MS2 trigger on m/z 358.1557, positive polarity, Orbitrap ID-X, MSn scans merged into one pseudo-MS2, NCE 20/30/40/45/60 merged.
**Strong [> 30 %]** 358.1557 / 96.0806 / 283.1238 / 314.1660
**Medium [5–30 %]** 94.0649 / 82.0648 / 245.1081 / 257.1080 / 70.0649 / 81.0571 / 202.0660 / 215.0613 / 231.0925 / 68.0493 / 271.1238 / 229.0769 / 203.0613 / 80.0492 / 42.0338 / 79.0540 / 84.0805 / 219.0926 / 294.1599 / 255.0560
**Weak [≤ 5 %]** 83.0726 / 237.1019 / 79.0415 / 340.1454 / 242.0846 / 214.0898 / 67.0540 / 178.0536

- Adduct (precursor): [M+H]+
- Molecular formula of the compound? C19H20FN3O3
- Can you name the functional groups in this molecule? carboxylic acid, tertiary amine, aniline nitrogen, benzene ring, pyridine, piperazine, pyrrolidine
- Which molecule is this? Danofloxacin
- Please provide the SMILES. CN1CC2CC1CN2c1cc2c(cc1F)c(=O)c(C(=O)O)cn2C1CC1
